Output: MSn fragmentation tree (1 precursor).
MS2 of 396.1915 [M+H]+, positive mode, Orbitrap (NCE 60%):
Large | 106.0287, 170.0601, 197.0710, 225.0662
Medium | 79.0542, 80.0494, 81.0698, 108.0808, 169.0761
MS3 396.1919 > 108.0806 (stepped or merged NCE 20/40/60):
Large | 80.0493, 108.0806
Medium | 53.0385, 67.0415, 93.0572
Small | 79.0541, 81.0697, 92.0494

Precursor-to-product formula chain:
C22H26N3O4+ -(C15H16N2O4)-> C7H10N+
{"formula": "C22H25N3O4", "smiles": "CCOC1CC(NC(=O)c2cccc(NC(=O)c3cccnc3)c2)C12CCCO2"}
